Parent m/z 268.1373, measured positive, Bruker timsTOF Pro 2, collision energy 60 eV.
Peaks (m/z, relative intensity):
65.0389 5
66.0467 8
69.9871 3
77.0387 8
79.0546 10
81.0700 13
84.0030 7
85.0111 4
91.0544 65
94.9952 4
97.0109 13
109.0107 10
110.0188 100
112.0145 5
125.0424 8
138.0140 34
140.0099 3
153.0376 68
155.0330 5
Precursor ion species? [M+H]+. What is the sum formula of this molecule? C14H21NO2S. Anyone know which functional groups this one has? amide, alcohol, piperidine, thiophene. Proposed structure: Cc1cc(C(=O)N2CCC(O)CC2C)sc1CC. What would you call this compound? (2S,4S)-1-(5-ethyl-4-methylthiophene-2-carbonyl)-2-methylpiperidin-4-ol.
